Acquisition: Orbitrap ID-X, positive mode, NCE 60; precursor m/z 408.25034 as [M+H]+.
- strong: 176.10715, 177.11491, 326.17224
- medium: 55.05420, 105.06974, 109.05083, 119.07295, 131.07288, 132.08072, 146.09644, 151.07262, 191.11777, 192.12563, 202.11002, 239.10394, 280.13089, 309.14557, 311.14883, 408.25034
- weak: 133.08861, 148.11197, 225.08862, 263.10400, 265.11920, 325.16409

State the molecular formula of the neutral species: C22H29N7O. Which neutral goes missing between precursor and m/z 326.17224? C6H10. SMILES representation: Cc1cc(N2CCOCC2)ccc1Nc1nc(NC2CCCCC2)c2[nH]cnc2n1.
